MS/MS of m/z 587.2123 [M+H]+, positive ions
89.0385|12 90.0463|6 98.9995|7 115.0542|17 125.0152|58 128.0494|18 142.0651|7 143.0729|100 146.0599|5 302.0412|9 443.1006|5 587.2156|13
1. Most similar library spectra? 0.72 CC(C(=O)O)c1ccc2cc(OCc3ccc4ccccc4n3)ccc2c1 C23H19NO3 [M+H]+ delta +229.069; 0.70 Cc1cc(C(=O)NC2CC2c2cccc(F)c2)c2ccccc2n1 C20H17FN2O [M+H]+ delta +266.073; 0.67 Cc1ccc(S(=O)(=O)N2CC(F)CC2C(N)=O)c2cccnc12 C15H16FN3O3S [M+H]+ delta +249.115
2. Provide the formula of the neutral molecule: C34H35ClN2O3S
3. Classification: Quinolines and derivatives
4. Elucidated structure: c1cc(OCc2ccc3ccccc3n2)cc2c(SC(C)(C)C)c(CC(C)(C)C(=O)O)n(Cc3ccc(Cl)cc3)c12
5. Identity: Quiflapon
6. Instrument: Orbitrap ID-X, MSn scans merged into one pseudo-MS2
7. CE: stepped or merged NCE 20/40/45/60
